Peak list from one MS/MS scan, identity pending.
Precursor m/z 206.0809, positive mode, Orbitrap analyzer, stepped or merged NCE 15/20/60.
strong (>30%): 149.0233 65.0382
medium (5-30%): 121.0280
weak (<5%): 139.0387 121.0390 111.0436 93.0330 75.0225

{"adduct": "[M+H]+", "formula": "C11H11NO3", "groups": "carboxylic acid; amide; benzene ring", "smiles": "O=C(O)c1ccc(C(=O)NC2CC2)cc1", "name": "4-(cyclopropylcarbamoyl)benzoic acid"}
